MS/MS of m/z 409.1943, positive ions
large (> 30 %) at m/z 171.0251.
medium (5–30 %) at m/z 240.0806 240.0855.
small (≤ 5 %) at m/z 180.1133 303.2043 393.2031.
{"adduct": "[M+H]+", "formula": "C21H26F2N2O4", "smiles": "O=C(C1CCCN1C(=O)c1ccccc1OC(F)F)N1CC(C2CCOCC2)C1", "name": "1-[2-(difluoromethoxy)benzoyl]-2-[3-(oxan-4-yl)azetidine-1-carbonyl]pyrrolidine", "instrument": "Bruker timsTOF Pro 2", "collision_energy": "40 eV", "ccs": "202.0"}
